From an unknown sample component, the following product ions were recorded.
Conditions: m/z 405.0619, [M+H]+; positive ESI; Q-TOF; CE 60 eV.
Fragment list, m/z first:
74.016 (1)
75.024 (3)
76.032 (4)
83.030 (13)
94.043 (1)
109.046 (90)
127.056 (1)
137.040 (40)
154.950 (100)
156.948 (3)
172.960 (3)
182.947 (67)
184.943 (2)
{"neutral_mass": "404.0536", "formula": "C19H18BrFN2O2", "groups": "amide, benzene ring, piperazine, aryl fluoride, aryl bromide", "smiles": "Cc1cc(F)cc(C(=O)N2CCN(C(=O)c3ccc(Br)cc3)CC2)c1"}
